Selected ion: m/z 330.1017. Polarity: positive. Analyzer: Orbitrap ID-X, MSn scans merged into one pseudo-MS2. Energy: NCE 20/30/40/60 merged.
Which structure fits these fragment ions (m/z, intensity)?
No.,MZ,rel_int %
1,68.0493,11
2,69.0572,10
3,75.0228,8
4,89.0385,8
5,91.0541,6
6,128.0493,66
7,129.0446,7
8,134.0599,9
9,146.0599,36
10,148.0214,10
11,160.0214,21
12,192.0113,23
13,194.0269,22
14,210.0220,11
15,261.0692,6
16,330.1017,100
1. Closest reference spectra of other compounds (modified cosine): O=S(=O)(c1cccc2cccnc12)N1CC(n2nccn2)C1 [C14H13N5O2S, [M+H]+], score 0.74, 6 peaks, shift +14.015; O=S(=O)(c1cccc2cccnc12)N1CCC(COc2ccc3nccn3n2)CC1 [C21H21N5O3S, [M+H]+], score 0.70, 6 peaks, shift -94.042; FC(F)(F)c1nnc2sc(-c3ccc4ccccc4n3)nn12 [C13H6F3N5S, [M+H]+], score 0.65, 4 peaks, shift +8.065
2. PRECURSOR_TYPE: [M+H]+
3. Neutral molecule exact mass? 329.0946
4. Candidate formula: C15H15N5O2S
5. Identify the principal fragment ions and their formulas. 194.0269 C9H8NO2S+, 192.0113 C9H6NO2S+, 128.0493 C9H6N+
6. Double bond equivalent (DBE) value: 11
7. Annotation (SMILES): O=S(=O)(c1cccc2cccnc12)N1CCC(n2ccnn2)C1
